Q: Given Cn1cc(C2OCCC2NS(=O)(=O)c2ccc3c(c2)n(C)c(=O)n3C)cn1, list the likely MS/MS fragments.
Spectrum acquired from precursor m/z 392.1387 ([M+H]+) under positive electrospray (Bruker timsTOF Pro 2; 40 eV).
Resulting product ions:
| m/z | rel. int. |
|---|---|
| 120.0656 | 36 |
| 121.0762 | 47 |
| 121.0801 | 32 |
| 133.0770 | 157 |
| 136.0878 | 86 |
| 161.0715 | 999 |
| 167.1062 | 118 |
| 167.1135 | 31 |
| 177.0671 | 394 |
| 209.0370 | 60 |
| 209.0417 | 65 |
| 255.1217 | 34 |
